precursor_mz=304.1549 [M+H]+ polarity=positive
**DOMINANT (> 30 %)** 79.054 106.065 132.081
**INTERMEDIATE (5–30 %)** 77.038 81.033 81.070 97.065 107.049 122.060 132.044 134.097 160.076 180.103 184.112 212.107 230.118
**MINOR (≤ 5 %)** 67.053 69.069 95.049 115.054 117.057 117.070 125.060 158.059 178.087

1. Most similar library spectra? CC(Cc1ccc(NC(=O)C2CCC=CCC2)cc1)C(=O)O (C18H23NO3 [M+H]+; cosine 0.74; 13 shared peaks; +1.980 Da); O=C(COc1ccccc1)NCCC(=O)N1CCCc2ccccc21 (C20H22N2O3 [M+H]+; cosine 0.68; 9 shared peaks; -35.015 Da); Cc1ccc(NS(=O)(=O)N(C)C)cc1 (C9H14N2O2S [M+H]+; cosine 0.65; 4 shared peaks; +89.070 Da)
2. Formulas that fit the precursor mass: C12H24F3NO2S (-1.2 ppm), C17H21NO4 (+1.9 ppm), C10H18F5N5 (-2.0 ppm), C7H20ClF2N9 (-7.3 ppm), C17H22ClN3 (-8.6 ppm); 23 CHNOPSFCl formulas within 10 ppm
3. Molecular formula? C17H21NO4
4. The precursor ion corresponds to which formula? C17H22NO4+
5. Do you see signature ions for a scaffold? 77.038 = phenyl
6. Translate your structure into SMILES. CC(Cc1ccc(NC(=O)C2CC3CCC2O3)cc1)C(=O)O
7. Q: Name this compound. 2-methyl-3-(4-{7-oxabicyclo[2.2.1]heptane-2-amido}phenyl)propanoic acid
8. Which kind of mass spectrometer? Bruker timsTOF Pro 2
9. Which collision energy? 40 eV
10. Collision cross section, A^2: 176.8
